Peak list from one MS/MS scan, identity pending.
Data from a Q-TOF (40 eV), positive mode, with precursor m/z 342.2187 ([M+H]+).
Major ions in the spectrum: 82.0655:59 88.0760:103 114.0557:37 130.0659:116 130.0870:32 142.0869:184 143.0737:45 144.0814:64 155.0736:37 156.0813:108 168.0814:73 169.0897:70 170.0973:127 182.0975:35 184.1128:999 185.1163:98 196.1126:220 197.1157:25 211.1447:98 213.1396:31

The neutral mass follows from [M+H]+ as 342.2187 - 1.0073 = 341.2114 Da.
The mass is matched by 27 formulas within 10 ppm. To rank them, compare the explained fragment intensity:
C20H27N3O2 +3.2 ppm, 99%
C10H25F2N9O2 +4.4 ppm, 85%
C11H29FN7O2P +2.9 ppm, 84%
Taking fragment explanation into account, C20H27N3O2 ranks highest (+3.2 ppm; RDBE 9).
Assigned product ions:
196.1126 C14H14N+, loss of C6H14N2O2
184.1128 C13H14N+, loss of C7H14N2O2
170.0973 C12H12N+, loss of C8H16N2O2
142.0869 C7H12NO2+, loss of C13H16N2
130.0659 C9H8N+, loss of C11H20N2O2
The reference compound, O=C(CCN1CCCCC1c1cc2ccccc2[nH]1)N1CCOCC1, has the formula C20H27N3O2.
